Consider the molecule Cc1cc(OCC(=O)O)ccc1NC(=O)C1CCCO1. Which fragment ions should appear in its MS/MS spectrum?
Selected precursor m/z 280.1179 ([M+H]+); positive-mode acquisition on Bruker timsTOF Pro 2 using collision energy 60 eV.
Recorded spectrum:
m/z 134.0611, 9 (C8H8NO+); 130.0661, 9 (C9H8N+); 122.0605, 47 (C7H8NO+); 121.0529, 10 (C7H7NO+); 107.0499, 8 (C7H7O+); 106.0652, 10 (C7H8N+); 104.0503, 12 (C7H6N+); 93.0579, 100 (C6H7N+); 91.0547, 8 (C7H7+); 79.0550, 9 (C6H7+); 77.0396, 25 (C6H5+); 71.0502, 31 (C4H7O+).
Ion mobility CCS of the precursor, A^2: 166.5
